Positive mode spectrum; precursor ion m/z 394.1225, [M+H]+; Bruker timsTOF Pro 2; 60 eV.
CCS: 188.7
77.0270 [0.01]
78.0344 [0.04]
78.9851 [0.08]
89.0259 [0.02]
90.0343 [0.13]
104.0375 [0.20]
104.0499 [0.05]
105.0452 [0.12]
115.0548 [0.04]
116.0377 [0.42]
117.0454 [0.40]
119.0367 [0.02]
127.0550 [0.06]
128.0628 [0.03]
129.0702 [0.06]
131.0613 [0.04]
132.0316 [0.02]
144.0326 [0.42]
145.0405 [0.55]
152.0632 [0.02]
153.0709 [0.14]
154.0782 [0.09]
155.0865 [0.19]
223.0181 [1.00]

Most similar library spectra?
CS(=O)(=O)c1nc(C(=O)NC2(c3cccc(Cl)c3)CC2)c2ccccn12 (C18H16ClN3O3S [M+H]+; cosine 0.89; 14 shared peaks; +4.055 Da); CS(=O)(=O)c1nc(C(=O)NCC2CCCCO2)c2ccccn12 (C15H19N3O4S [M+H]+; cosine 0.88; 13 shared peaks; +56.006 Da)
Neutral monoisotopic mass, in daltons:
393.1147
Proposed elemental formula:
C21H19N3O3S
Annotated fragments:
155.0865 C12H11+, 145.0405 C8H5N2O+, 144.0326 C8H4N2O+, 117.0454 C7H5N2+, 116.0377 C7H4N2+
Functional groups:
amide; sulfone; benzene ring; pyridine; imidazole
In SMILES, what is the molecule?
CS(=O)(=O)c1nc(C(=O)NCCc2cccc3ccccc23)c2ccccn12
What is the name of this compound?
3-methanesulfonyl-N-[2-(naphthalen-1-yl)ethyl]imidazo[1,5-a]pyridine-1-carboxamide
